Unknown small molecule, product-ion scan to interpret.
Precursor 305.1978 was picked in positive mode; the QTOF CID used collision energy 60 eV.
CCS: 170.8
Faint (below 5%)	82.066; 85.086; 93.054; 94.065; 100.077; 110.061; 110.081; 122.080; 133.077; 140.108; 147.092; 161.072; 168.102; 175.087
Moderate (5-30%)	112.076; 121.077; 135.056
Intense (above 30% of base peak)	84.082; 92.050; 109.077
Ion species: [M+H]+. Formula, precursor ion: C16H25N4O2+. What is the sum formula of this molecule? C16H24N4O2. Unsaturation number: 7. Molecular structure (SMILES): c1(NC(=O)C2CCCN(C(=O)C(C)CN)C2)cccc(C)n1.
